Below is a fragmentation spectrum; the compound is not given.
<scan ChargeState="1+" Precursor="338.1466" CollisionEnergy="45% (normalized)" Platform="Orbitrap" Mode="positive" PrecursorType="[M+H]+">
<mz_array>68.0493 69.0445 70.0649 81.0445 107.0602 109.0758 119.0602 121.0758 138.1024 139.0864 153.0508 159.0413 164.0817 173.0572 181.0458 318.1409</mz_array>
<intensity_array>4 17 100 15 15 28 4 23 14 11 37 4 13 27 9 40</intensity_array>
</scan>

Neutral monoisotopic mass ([M+H]+): 338.1466 - 1.0073 = 337.1393 Da
5 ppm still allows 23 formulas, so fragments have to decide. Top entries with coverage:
C11H20FN5O6 -1.3 ppm, 85%
C15H15N9O -1.9 ppm, 86%
C17H18F3N3O -2.6 ppm, 100%
C12H24N3O6P -2.8 ppm, 82%
C12H24FN5OS2 -3.9 ppm, 84%
Annotation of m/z 318.1409 as C17H18F2N3O+ requires C17H18F3N3O; C15H15N9O cannot supply it.
Fragments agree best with C17H18F3N3O, which has 9 rings plus double bonds and a -2.6 ppm error.
Fragment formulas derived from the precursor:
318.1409 C17H18F2N3O+, loss of hydrogen fluoride (FH)
173.0572 C9H8F3+, loss of C8H11N3O
153.0508 C9H7F2+, loss of C8H12FN3O
109.0758 C6H9N2+, loss of C11H10F3NO
70.0649 C4H8N+, loss of C13H11F3N2O
ID: C(C1CN(C(=O)CCc2ccc(C(F)(F)F)cc2)C1)n1ccnc1  FORMULA: C17H18F3N3O
